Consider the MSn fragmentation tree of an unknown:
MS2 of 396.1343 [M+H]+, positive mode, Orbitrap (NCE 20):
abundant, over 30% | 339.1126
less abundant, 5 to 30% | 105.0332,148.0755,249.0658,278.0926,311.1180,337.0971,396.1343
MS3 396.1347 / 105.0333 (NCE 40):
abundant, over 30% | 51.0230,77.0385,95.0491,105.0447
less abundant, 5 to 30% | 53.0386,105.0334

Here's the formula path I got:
C24H18N3O3+, minus C17H13N3O2 gives C7H5O+
Question: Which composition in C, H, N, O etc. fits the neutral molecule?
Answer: C24H17N3O3
Question: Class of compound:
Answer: Pyrimidodiazepines
Question: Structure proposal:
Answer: CN1C(=O)c2ccccc2-n2c(nc3ccccc3c2=O)C12OC2c1ccccc1
